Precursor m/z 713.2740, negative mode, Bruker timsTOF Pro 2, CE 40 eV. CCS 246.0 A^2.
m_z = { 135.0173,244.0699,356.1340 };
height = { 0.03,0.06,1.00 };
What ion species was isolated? [2M-H]-. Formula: C15H18F3N5O2. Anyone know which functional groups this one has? amide, pyrazole, trifluoromethyl. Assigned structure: CCn1cc(OC2CCCC2NC(=O)c2[nH]ncc2C(F)(F)F)cn1.
